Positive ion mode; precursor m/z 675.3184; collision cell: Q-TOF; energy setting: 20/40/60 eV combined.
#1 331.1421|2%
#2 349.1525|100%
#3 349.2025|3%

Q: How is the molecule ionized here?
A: [2M+Na]+
Q: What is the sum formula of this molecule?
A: C19H22N2O3
